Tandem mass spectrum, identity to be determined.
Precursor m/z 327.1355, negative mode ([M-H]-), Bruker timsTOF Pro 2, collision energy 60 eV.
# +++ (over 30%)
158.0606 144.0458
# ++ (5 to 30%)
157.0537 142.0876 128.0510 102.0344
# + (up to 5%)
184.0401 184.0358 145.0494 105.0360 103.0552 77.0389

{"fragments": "158.0606 C10H8NO-, 144.0458 C9H6NO-, 142.0876 C7H12NO2-", "formula": "C18H20N2O4", "smiles": "CC1CN(C(=O)Cn2ccc(=O)c3ccccc32)CC1(C)C(=O)O"}
